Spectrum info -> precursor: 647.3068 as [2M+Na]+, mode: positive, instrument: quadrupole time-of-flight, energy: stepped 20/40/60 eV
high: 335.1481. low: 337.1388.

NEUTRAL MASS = 312.1586
FORMULA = C17H20N4O2
FRAGMENTS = 335.1481 C17H20N4NaO2+
RDBE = 10
